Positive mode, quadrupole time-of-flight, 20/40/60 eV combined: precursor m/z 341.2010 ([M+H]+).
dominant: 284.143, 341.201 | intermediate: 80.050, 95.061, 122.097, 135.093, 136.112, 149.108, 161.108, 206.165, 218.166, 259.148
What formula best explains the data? C16H28N4O2S
Structure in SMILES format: CCCS(=O)(=O)NCC1CCCN(C2CC2)C1c1ccnn1C
Name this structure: N-{[(2R,3S)-1-cyclopropyl-2-(1-methyl-1H-pyrazol-5-yl)piperidin-3-yl]methyl}propane-1-sulfonamide
